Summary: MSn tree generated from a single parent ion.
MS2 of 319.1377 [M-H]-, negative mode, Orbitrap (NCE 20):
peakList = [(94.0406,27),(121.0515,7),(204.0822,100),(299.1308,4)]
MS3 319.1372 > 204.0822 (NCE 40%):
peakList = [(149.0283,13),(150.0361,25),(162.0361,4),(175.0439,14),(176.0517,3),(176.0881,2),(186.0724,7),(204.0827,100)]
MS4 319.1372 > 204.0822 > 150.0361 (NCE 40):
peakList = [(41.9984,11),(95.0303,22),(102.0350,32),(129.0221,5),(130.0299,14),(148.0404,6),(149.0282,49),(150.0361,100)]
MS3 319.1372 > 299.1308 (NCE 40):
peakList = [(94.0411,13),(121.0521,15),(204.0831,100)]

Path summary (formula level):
C16H17F2N4O- -(FH)-> C16H16FN4O-
Formula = C16H18F2N4O
Smiles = C1CCC(C(=O)NC(C)c2ncn[nH]2)(c2ccc(F)cc2F)C1
